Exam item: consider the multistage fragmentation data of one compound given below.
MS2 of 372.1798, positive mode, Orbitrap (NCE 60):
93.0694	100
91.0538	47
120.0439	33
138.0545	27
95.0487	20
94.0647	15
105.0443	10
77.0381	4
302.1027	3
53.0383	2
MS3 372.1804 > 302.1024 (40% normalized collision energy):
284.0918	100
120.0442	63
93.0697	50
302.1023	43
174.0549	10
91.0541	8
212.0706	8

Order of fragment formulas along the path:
C21H26NO5+ -(C5H10)-> C16H16NO5+
1. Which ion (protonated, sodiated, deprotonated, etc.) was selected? [M+H]+
2. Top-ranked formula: C21H25NO5
3. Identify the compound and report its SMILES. CCCCCOC(=O)c1ccc(NC(=O)C2C3CC4OC(=O)C2C4C3)cc1
